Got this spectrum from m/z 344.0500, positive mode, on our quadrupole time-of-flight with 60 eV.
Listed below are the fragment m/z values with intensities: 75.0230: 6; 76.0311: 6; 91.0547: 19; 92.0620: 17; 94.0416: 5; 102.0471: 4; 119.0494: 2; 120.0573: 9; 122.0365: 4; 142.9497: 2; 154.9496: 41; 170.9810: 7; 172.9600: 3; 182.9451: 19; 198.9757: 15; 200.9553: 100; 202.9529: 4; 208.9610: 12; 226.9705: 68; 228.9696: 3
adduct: [M+H]+
formula: C14H18BrNO4
rdbe: 6
smiles: OCC1CN(Cc2cc3c(cc2Br)OCCO3)CC1O
